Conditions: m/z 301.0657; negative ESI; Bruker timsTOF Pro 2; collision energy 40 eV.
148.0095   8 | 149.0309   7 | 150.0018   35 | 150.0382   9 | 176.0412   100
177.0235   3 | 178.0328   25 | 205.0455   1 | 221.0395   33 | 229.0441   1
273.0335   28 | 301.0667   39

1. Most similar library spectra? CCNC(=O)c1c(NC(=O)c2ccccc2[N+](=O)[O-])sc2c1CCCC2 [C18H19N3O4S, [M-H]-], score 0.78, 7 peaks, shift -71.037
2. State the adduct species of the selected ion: [M-H]-
3. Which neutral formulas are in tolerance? C15H14N2O3S (+1.5 ppm), C10H17F3N2OS2 (-1.5 ppm), C16H15O4P (+7.2 ppm), C9H19ClN2O5S (+8.8 ppm), C13H13F3N2OS (+9.6 ppm); 59 CHNOPSFCl formulas within 10 ppm
4. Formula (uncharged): C15H14N2O3S
5. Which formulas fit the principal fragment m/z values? 273.0335 C13H9N2O3S-; 221.0395 C10H9N2O2S-; 176.0412 C9H8N2S-
6. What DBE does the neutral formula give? 10
7. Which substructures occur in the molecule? furan; thiophene; pyrimidine
8. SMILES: O=c1[nH]c2sc3c(c2c(=O)n1Cc1ccco1)CCCC3
